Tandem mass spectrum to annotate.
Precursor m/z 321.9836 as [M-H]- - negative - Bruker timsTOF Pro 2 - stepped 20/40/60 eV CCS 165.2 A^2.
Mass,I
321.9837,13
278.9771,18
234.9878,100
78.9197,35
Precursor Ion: C12H9BrN3O3-
Fragments: 78.9197 Br-
Formula: C12H10BrN3O3
Groups: amide, benzene ring, pyrimidine, aryl bromide
Smiles: Cn1cc(C(=O)Nc2cccc(Br)c2)c(=O)[nH]c1=O
